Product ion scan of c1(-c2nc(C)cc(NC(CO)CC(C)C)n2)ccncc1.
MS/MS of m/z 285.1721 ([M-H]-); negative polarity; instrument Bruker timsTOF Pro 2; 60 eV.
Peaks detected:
mz=78.035 int=574 C5H4N-; mz=81.046 int=89; mz=103.030 int=195; mz=106.042 int=401 C5H4N3-; mz=117.046 int=139; mz=145.053 int=54; mz=184.087 int=65 C11H10N3-; mz=185.084 int=999 C10H9N4-
Collision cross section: 173.7
